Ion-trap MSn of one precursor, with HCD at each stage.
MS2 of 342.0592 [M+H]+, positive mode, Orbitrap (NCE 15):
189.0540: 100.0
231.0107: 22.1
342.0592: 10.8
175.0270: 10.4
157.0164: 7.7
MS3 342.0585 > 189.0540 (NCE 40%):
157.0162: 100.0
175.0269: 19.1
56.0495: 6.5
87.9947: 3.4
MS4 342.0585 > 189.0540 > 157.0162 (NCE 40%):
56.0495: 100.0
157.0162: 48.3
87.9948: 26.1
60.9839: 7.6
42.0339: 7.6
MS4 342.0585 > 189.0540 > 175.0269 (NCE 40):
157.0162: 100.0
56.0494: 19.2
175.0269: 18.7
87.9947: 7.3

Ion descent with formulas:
C13H14ClFN5OS+ -(C7H4FNS)-> C6H10ClN4O+ -(H4N2)-> C6H6ClN2O+
Question: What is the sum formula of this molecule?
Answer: C13H13ClFN5OS
Question: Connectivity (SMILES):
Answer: Cc1c(Cl)c(C(=O)NNC(=S)Nc2ccc(F)cc2)nn1C
